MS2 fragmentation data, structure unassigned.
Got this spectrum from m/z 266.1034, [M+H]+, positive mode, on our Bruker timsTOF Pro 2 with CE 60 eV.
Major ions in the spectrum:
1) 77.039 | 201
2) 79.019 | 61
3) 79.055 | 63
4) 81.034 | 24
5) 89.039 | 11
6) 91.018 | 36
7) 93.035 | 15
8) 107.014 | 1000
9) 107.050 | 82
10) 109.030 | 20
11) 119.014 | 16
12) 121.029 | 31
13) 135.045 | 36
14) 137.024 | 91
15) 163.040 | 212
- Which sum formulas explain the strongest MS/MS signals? 163.040 C9H7O3+; 137.024 C7H5O3+; 135.045 C8H7O2+; 107.050 C7H7O+; 107.014 C6H3O2+; 79.055 C6H7+; 79.019 C5H3O+; 77.039 C6H5+
- Substructure-indicative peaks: 77.039 = phenyl
- Elemental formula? C13H15NO5
- Structure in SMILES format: CC(CNC(=O)c1cccc2c1OCCO2)C(=O)O
